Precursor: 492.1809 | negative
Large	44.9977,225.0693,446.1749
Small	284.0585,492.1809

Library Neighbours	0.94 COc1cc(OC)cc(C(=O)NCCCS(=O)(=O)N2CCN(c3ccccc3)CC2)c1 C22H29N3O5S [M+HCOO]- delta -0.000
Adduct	[M+HCOO]-
Formula	C22H29N3O5S
Fragments	446.1749 C22H28N3O5S-, 284.0585 C12H14NO5S-, 225.0693 C10H13N2O2S-
Smiles	COc1ccc(CC(=O)NCCS(=O)(=O)N2CCN(c3ccccc3)CC2)cc1OC
Instrument	Orbitrap ID-X
Collision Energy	15% (normalized)
